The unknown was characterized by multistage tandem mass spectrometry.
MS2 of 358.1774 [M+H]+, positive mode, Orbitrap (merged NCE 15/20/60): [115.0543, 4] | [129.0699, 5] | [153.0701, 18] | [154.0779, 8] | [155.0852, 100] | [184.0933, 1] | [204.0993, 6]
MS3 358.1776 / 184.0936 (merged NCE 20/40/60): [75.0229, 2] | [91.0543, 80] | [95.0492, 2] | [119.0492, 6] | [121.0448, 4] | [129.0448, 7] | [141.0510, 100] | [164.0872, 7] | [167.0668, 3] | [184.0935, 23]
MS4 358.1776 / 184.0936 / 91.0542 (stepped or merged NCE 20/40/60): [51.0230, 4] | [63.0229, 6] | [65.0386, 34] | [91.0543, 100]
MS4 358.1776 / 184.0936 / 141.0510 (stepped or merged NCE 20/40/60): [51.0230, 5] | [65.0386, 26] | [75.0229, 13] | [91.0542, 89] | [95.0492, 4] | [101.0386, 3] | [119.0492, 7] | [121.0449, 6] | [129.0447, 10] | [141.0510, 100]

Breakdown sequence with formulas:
C22H23F3N+, minus C12H11F gives C10H12F2N+, minus C3H5F2N gives C7H7+
C22H23F3N+, minus C12H11F gives C10H12F2N+, minus C2H5N gives C8H7F2+
1. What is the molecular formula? C22H22F3N
2. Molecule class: Benzenoids / Naphthalenes
3. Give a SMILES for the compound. CC(NCCCc1cccc(C(F)(F)F)c1)c1cccc2ccccc12
4. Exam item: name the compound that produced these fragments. Cinacalcet
